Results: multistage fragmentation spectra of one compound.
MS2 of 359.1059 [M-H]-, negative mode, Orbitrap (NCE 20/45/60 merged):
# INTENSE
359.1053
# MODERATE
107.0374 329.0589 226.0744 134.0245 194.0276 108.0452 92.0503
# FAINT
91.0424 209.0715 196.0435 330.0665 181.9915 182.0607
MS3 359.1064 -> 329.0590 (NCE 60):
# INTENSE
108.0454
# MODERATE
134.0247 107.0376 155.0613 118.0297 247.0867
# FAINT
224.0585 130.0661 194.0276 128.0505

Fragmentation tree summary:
C18H19N2O4S- -(C2H6)-> C16H13N2O4S-
Formula: C18H20N2O4S
Class: Anilides
Smiles: CCOc1ccccc1NC(=O)c1ccccc1NS(=O)(=O)C1CC1
